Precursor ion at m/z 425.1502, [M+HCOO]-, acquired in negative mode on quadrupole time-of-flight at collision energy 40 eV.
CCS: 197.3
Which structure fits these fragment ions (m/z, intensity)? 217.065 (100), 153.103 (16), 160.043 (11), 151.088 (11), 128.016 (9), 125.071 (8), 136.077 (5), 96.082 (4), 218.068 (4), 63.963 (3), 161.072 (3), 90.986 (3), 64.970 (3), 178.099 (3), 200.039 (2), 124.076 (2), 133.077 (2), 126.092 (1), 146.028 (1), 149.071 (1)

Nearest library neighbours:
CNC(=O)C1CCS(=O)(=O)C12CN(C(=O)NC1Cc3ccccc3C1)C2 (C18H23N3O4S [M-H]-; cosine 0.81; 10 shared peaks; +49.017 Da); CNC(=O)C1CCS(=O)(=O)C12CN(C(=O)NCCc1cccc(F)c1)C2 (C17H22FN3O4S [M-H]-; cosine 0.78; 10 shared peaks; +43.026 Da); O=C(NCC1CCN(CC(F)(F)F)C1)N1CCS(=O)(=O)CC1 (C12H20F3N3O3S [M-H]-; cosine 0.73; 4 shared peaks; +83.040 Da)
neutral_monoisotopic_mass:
380.1518
Candidate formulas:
C17H24N4O4S (+0.4 ppm), C17H22ClFN6O (-2.0 ppm), C23H19F3N2 (+5.2 ppm), C12H21F5N4O4 (+9.7 ppm); 105 CHNOPSFCl formulas within 10 ppm
What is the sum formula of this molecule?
C17H24N4O4S
Composition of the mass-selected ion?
C18H25N4O6S-
What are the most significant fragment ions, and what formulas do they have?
217.065 C8H13N2O3S-; 160.043 C6H10NO2S-; 153.103 C8H13N2O-; 151.088 C8H11N2O-; 128.016 C5H6NOS-
Canonical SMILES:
CCc1cnccc1CNC(=O)N1CC2(C1)C(C(=O)NC)CCS2(=O)=O
